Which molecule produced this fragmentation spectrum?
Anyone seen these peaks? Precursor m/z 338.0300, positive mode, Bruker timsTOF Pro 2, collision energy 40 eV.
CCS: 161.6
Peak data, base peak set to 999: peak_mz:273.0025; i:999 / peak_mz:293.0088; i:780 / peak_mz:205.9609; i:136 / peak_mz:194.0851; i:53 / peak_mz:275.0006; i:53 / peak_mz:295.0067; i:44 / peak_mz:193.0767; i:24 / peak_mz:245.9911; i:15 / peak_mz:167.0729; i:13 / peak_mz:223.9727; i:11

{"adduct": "[M+H]+", "formula": "C14H13BrFN3O", "smiles": "NC(=O)C1CC(F)CN1c1ccc2cccc(Br)c2n1"}
